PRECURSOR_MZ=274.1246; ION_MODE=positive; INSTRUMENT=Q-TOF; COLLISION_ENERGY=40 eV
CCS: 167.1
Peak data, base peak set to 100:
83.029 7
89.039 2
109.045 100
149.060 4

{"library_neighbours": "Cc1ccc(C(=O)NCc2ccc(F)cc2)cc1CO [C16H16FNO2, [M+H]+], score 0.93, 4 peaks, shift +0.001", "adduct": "[M+H]+", "candidate_formulas": "C11H19F4NS (-0.4 ppm), C16H16FNO2 (+3.0 ppm), C19H15NO (+7.2 ppm); 20 CHNOPSFCl formulas within 10 ppm", "formula": "C16H16FNO2", "precursor_ion": "C16H17FNO2+", "groups": "amide; methoxy; benzene ring; aryl fluoride", "smiles": "COCc1cccc(C(=O)NCc2ccc(F)cc2)c1"}
